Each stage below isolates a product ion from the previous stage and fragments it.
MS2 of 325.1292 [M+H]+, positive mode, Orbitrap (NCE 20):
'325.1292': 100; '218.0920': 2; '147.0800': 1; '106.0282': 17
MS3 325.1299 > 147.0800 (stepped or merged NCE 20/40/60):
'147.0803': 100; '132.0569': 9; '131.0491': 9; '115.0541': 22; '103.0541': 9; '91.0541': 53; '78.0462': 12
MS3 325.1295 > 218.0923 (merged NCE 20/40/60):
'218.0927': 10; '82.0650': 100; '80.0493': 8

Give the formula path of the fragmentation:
C17H17N4O3+ -(C6H5NO)-> C11H12N3O2+
formula: C17H16N4O3
smiles: O=C(c1cccnc1)N1CCC(c2nnc(-c3ccco3)o2)CC1
